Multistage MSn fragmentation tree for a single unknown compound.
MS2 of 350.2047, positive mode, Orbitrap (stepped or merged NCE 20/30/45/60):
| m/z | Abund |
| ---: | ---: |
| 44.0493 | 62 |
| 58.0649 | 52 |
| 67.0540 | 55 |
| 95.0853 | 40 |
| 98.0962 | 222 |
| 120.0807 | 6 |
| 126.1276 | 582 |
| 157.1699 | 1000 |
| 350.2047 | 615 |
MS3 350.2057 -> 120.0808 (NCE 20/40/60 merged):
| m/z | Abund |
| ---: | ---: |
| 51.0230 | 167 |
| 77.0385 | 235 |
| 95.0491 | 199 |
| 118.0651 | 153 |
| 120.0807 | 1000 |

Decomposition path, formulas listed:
C16H27F3N3O2+ -(C8H17F3N2O2)-> C8H10N+
How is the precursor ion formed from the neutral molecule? [M+H]+
Empirical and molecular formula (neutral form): C16H26F3N3O2
Canonical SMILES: CN(CCC1CCCCN1C)C(=O)C1CCC(C(F)(F)F)NC1=O
